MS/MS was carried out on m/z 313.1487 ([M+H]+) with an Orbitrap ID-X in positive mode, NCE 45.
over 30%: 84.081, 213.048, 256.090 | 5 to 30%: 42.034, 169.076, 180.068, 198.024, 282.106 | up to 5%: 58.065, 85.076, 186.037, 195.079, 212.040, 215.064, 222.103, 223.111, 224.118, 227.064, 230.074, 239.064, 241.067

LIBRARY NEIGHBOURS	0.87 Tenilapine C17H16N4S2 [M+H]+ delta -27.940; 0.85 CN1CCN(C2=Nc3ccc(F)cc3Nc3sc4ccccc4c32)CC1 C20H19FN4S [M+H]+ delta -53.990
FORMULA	C17H20N4S
FRAGMENTS	282.106 C16H16N3S+, 256.090 C14H14N3S+, 213.048 C12H9N2S+, 212.040 C12H8N2S+, 198.024 C11H6N2S+, 169.076 C11H9N2+, 84.081 C5H10N+, 42.034 C2H4N+
RDBE	10
NAME	olanzapine
SMILES	Cc1cc2c(s1)Nc1ccccc1N=C2N1CCN(C)CC1
